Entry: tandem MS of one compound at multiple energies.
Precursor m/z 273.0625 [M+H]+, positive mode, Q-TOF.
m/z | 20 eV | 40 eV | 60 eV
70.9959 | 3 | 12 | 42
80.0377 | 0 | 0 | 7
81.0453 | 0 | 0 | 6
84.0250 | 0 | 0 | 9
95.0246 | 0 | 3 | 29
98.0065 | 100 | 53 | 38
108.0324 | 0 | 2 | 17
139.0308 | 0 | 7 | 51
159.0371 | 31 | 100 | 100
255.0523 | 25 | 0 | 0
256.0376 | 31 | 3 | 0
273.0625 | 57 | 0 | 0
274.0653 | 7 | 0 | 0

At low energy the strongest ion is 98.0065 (C4H4NS+), but at high energy 159.0371 (C6H5F2N2O+) outgrows it.
1. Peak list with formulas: 256.0376 C10H8F2N3OS+; 255.0523 C10H9F2N4S+; 159.0371 C6H5F2N2O+; 139.0308 C6H4FN2O+; 108.0324 C5H4N2O+; 98.0065 C4H4NS+; 95.0246 C4H3N2O+
2. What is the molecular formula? C10H10F2N4OS
3. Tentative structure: O=C(NCc1cscn1)c1ccn(CC(F)F)n1
